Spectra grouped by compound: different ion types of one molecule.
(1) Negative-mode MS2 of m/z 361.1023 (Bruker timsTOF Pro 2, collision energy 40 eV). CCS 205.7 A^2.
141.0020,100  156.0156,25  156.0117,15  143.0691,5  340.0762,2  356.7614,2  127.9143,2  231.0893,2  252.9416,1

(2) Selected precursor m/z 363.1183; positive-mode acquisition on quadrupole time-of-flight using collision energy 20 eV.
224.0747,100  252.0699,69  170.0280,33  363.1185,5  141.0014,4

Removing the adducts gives 362.1096 from 361.1023 as [M-H]-; 362.1110 from 363.1183 as [M+H]+.
1. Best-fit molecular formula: C18H19FN2O3S
2. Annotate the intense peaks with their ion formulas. from the [M+H]+ precursor, 252.0699 C12H14NO3S+
3. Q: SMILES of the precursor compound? O=C(Nc1ccccc1F)C1CCN(S(=O)(=O)c2ccccc2)CC1
